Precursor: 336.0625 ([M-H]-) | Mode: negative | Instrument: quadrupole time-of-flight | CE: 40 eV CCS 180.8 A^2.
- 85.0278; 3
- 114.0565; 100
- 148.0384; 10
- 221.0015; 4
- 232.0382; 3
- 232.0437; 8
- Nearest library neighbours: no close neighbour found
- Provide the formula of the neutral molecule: C12H14F3N3O3S
- Assign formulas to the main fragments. 221.0015 C9H5N2O3S-, 114.0565 C5H8NO2-, 85.0278 C2H4F3-
- RDB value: 6
- What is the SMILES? Cc1csc(C(NC(=O)N2CCC(C(=O)O)C2)C(F)(F)F)n1
